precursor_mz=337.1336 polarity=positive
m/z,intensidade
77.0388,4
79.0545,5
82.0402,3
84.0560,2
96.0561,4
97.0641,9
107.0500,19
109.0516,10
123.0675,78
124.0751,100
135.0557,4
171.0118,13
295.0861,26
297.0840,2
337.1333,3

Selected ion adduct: [M+H]+. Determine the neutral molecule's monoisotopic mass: 336.1256. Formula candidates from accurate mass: C15H20N4O3S (+2.1 ppm), C18H16F4N2 (+4.1 ppm), C12H19ClF2N6O (-4.1 ppm), C10H21ClN8OS (+4.7 ppm), C9H21N8O2PS (+5.2 ppm); 65 CHNOPSFCl formulas within 10 ppm. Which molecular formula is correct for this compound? C15H20N4O3S. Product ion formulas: 295.0861 C12H15N4O3S+, 171.0118 C7H7O3S+, 123.0675 C5H7N4+, 109.0516 C4H5N4+, 107.0500 C7H7O+, 96.0561 C4H6N3+, 79.0545 C6H7+, 77.0388 C6H5+. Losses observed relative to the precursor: C3H6 (propene) to 295.0861. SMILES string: c1cc(OC(C)C)c(C)cc1S(=O)(=O)N1CCCn2ncnc21. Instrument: Bruker timsTOF Pro 2. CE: 40 eV. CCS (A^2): 179.3.
